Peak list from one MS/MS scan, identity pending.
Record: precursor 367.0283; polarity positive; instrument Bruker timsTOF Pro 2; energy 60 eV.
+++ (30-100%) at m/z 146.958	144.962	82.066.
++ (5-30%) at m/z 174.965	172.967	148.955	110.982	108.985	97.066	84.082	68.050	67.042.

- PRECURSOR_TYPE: [M+H]+
- Precursor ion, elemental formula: C13H17Cl2N2O4S+
- Which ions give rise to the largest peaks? 97.066 C6H9O+; 82.066 C5H8N+; 67.042 C4H5N+
- Label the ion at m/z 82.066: C5H8N+
- From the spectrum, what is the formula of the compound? C13H16Cl2N2O4S
- What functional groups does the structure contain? amide; sulfonamide; benzene ring; aryl chloride
- Structure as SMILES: NC(=O)C1(CNS(=O)(=O)c2cc(Cl)ccc2Cl)CCOCC1
- Which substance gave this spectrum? 4-[(2,5-dichlorobenzenesulfonamido)methyl]oxane-4-carboxamide
